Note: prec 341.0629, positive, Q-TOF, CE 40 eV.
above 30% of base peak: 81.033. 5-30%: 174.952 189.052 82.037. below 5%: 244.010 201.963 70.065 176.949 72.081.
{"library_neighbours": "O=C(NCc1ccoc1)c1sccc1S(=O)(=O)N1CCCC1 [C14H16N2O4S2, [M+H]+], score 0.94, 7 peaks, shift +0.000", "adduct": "[M+H]+", "neutral_mass": "340.0551", "candidate_formulas": "C13H16Cl2F2N2O2 (-0.2 ppm), C14H16N2O4S2 (+1.4 ppm), C9H12Cl2F2N8 (+7.7 ppm), C8H12F4N2O8 (+7.8 ppm); 120 CHNOPSFCl formulas within 10 ppm", "formula": "C14H16N2O4S2", "precursor_ion": "C14H17N2O4S2+", "fragments": "244.010 C9H10NO3S2+, 174.952 C5H3O3S2+, 81.033 C5H5O+", "smiles": "O=C(NCc1ccco1)c1sccc1S(=O)(=O)N1CCCC1", "name": "N-[(furan-2-yl)methyl]-3-(pyrrolidine-1-sulfonyl)thiophene-2-carboxamide"}
